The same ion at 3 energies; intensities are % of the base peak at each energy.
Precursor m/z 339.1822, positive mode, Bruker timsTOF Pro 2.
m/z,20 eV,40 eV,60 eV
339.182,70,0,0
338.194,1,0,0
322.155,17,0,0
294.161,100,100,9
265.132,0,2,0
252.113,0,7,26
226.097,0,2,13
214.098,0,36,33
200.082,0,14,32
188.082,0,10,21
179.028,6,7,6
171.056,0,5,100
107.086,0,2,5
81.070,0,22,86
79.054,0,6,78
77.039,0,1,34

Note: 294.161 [C18H20N3O+] is the top peak at low CE, replaced by 171.056 [C10H7N2O+] once the energy is high.
1. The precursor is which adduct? [M+H]+
2. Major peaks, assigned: 322.155 C19H20N3O2+, 294.161 C18H20N3O+, 252.113 C15H14N3O+, 226.097 C13H12N3O+, 214.098 C12H12N3O+, 200.082 C11H10N3O+, 188.082 C10H10N3O+, 171.056 C10H7N2O+
3. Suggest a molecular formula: C19H22N4O2
4. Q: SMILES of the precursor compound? NC(=O)C1CC2CCCCC2N1c1nccc(Oc2ccccc2)n1
